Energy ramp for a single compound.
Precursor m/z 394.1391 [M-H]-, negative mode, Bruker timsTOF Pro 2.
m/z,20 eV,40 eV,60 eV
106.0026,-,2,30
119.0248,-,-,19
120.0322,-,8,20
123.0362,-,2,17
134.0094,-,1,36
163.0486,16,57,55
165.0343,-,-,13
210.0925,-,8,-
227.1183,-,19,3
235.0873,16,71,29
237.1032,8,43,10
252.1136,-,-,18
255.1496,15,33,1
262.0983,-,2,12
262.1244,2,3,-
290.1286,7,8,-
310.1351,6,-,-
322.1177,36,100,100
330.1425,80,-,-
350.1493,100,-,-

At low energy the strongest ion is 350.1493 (C18H19F3N3O-), but at high energy 322.1177 (C16H15F3N3O-) outgrows it.
Identify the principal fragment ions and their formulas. 350.1493 C18H19F3N3O-, 330.1425 C18H18F2N3O-, 322.1177 C16H15F3N3O-, 262.0983 C16H12N3O-, 252.1136 C15H14N3O-, 163.0486 C6H6F3N2-, 134.0094 C4HF3N2-, 123.0362 C6H4FN2-. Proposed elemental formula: C19H20F3N3O3. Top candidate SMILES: CCn1ncc(C(=O)N2CCC(C(=O)O)(c3ccccc3)CC2)c1C(F)(F)F.
